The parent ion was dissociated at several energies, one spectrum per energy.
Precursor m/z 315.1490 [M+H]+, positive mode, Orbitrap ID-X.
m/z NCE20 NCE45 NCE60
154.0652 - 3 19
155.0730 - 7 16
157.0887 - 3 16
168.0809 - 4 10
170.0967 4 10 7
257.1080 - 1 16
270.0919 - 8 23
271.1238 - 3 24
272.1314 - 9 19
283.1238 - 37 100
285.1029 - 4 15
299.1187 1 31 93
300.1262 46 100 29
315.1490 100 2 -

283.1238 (C20H15N2+) becomes the base peak at high energy, while 315.1490 (C21H19N2O+) holds that role at low energy.
Question: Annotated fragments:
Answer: 300.1262 C20H16N2O+; 299.1187 C20H15N2O+; 285.1029 C19H13N2O+; 283.1238 C20H15N2+; 272.1314 C19H16N2+; 271.1238 C19H15N2+; 270.0919 C19H12NO+; 257.1080 C18H13N2+
Question: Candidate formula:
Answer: C21H18N2O
Question: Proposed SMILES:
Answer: CN(C)c1ccc(C=C2C(=O)Nc3ccccc32)c2ccccc12
Question: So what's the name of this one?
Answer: MAZ51
